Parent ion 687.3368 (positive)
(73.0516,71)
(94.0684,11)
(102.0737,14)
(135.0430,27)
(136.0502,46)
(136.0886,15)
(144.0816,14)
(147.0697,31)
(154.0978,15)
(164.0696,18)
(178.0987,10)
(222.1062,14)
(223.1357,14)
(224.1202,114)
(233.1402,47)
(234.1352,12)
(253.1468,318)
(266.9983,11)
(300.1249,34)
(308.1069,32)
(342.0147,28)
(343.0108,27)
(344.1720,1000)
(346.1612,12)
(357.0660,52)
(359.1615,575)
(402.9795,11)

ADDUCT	[2M+H]+
FORMULA	C17H21N5O3
DIAGNOSTIC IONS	135.0430 = methylenedioxybenzyl or methoxybenzoyl
SMILES	COc1ccccc1C(=O)NCC(=O)NC1CCc2nnc(C)n2C1
INSTRUMENT	Bruker timsTOF Pro 2
COLLISION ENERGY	stepped 20/40/60 eV
CCS	239.6
